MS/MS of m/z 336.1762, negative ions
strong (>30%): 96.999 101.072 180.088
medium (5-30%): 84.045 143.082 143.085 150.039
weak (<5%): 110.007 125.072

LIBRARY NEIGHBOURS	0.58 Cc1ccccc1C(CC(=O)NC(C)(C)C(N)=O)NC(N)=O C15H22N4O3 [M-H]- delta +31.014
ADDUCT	[M-H]-
CANDIDATE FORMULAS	C25H23N (+1.3 ppm), C17H27N3O2S (+3.2 ppm), C14H31N3O2S2 (-6.8 ppm), C22H27NS (-8.7 ppm); 28 CHNOPSFCl formulas within 10 ppm
FORMULA	C17H27N3O2S
FRAGMENTS	150.039 C8H8NS-; 143.082 C6H11N2O2-; 101.072 C4H9N2O-; 96.999 C4H3NS-; 84.045 C4H6NO-
GROUPS	amide; thiazole
SMILES	CC(C)(NC(C)=O)C(=O)NCCc1nc(C2CCCCC2)cs1
INSTRUMENT	Bruker timsTOF Pro 2
COLLISION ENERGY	60 eV
CCS	194.9
